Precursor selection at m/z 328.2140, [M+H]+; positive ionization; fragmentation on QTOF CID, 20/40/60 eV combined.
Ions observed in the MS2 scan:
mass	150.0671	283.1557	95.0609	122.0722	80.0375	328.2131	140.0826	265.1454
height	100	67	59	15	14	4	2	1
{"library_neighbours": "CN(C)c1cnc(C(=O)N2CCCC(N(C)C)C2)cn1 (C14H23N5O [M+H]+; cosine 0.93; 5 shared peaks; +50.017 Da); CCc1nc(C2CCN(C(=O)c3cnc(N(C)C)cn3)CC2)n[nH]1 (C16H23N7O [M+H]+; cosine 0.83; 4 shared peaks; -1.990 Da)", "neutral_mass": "327.2059", "candidate_formulas": "C18H25N5O (+2.5 ppm), C16H30N3O2P (-2.6 ppm), C10H29N7O3S (+4.5 ppm); 17 CHNOPSFCl formulas within 10 ppm", "formula": "C18H25N5O", "neutral_losses": "C2H7N (dimethylamine or ethylamine) to 283.1557", "groups": "amide; tertiary amine; benzene ring", "smiles": "Cc1ccc(C(CNC(=O)c2cnc(N(C)C)cn2)N(C)C)cc1"}
